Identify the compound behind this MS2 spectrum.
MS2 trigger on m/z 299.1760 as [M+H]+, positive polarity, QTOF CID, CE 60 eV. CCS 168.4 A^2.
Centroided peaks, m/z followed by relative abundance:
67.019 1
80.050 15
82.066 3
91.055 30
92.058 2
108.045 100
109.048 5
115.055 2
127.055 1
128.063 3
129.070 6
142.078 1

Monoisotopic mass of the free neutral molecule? 298.1681. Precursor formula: C18H23N2O2+. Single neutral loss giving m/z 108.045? C12H17NO. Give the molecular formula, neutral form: C18H22N2O2. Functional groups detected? amide, alcohol, benzene ring, pyrrolidine. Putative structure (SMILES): Cc1[nH]ccc1C(=O)N1CCCC1(CO)Cc1ccccc1.
